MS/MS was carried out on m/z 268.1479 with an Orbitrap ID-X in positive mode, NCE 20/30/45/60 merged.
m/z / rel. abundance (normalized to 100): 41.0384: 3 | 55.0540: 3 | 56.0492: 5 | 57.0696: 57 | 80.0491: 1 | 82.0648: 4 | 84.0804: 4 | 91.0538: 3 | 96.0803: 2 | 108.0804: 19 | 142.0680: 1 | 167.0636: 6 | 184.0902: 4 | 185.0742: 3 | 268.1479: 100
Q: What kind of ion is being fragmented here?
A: [M+H]+
Q: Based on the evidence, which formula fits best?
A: C13H21N3OS
Q: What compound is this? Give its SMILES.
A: CC(C)(C)C(=O)Nc1ncc(C2CCNCC2)s1
